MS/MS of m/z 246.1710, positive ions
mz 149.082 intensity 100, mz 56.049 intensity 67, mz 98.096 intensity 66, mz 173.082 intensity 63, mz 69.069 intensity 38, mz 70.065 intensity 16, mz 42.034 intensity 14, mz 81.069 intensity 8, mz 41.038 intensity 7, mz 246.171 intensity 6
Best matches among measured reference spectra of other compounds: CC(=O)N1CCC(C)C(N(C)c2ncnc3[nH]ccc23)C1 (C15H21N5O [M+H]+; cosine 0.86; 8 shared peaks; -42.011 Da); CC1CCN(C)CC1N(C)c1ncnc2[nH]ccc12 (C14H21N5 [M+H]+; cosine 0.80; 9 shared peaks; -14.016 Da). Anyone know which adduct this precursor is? [M+H]+. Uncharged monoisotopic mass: 245.1640. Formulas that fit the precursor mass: C13H19N5 (-1.3 ppm), C12H23NO4 (+4.1 ppm). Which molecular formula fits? C13H19N5. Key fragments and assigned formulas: 149.082 C7H9N4+; 98.096 C6H12N+; 56.049 C3H6N+. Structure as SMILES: CC1CCNCC1N(C)c1ncnc2[nH]ccc12. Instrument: Orbitrap ID-X. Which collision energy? 60% (normalized).
